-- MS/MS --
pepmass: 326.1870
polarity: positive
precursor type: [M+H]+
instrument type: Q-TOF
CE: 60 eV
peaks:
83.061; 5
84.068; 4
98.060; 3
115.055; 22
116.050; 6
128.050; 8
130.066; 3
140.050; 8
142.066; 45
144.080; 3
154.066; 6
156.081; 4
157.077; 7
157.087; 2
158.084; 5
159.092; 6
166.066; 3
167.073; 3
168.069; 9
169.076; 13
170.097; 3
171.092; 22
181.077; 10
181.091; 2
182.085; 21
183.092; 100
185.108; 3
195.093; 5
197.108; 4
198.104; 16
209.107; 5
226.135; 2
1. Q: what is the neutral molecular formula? C19H23N3O2
2. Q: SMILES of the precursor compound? O=C(C1CCC1)N1CCN(c2nc3ccccc3cc2CO)CC1
